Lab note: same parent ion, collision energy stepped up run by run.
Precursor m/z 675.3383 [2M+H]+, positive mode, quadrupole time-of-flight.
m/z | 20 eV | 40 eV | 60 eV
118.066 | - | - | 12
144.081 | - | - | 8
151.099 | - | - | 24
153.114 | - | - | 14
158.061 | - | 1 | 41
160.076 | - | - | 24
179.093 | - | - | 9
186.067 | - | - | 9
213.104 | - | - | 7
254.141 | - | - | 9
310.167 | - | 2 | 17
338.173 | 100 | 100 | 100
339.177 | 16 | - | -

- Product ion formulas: 338.173 C17H20N7O+, 153.114 C7H13N4+, 151.099 C7H11N4+
- Assigned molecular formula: C17H19N7O
- Structure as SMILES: CCc1nnc2n1CCN(C(=O)c1nnn(-c3ccccc3)c1C)C2
